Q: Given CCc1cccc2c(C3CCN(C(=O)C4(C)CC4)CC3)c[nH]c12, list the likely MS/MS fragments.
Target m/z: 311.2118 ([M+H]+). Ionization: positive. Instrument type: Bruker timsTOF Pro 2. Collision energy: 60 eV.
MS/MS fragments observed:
x 130.066; int 10; ion C9H8N+,
x 143.074; int 25; ion C10H9N+,
x 154.067; int 21; ion C11H8N+,
x 155.074; int 15; ion C11H9N+,
x 156.081; int 100; ion C11H10N+,
x 158.097; int 27; ion C11H12N+,
x 167.074; int 9; ion C12H9N+,
x 168.081; int 18; ion C12H10N+,
x 170.096; int 10; ion C12H12N+,
x 171.105; int 47; ion C12H13N+,
x 182.097; int 16; ion C13H12N+,
x 184.114; int 8; ion C13H14N+
Ion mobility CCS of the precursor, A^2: 184.3
